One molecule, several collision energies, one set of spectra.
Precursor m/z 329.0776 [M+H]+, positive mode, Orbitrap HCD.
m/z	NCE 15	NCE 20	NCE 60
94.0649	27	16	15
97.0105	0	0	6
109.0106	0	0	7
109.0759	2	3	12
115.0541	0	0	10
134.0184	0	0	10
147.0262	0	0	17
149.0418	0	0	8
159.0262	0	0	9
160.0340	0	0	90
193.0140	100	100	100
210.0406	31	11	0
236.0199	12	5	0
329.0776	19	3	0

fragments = 236.0199 C11H10NOS2+; 210.0406 C10H12NS2+; 193.0140 C10H9S2+; 109.0759 C6H9N2+; 94.0649 C6H8N+
formula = C17H16N2OS2
smiles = O=C(NCCc1ccc(-c2cccs2)s1)Nc1ccccc1
